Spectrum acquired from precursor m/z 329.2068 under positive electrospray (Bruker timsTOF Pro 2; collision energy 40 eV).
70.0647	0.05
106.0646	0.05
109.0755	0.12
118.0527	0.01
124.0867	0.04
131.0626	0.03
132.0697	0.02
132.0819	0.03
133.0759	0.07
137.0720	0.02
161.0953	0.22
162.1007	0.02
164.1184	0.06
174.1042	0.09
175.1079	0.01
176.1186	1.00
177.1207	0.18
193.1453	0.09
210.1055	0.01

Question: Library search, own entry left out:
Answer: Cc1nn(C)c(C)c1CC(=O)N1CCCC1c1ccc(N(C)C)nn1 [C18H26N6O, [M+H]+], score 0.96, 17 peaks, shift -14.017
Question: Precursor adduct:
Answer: [M+H]+
Question: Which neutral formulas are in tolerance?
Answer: C19H33ClS (+1.1 ppm), C17H29FN2OS (+3.2 ppm), C9H25FN8O4 (+3.8 ppm), C17H24N6O (-5.0 ppm); 25 CHNOPSFCl formulas within 10 ppm
Question: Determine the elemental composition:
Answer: C17H24N6O
Question: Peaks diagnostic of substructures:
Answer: 70.0647 = pyrrolinium (proline/pyrrolidine immonium)
Question: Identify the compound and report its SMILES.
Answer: C(=O)(Cc1cn(C)nc1C)N1CCCC1c1ccc(N(C)C)nn1
Question: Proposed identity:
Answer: 2-(1,3-dimethyl-1H-pyrazol-4-yl)-1-{2-[6-(dimethylamino)pyridazin-3-yl]pyrrolidin-1-yl}ethan-1-one
